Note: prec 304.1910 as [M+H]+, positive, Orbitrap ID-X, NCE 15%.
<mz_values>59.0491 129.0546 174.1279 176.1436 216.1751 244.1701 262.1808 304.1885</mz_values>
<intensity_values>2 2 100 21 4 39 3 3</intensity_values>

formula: C18H25NO3
smiles: CC(=O)OC(C)(C)C(=O)N1CCCCC(c2ccccc2)C1
name: 2-methyl-1-oxo-1-(3-phenylazepan-1-yl)propan-2-yl acetate
